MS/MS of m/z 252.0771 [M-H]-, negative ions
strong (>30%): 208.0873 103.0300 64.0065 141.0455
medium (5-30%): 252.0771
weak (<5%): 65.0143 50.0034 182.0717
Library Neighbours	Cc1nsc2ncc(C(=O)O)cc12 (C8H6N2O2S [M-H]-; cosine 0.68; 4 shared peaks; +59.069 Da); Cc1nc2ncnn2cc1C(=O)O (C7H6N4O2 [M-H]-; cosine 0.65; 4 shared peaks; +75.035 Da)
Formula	C14H11N3O2
Fragments	208.0873 C13H10N3-
Smiles	Cc1nn(-c2ccccc2)c2ncc(C(=O)O)cc12
Instrument	Orbitrap ID-X, MSn scans merged into one pseudo-MS2
Collision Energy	merged NCE 20/30/40/60
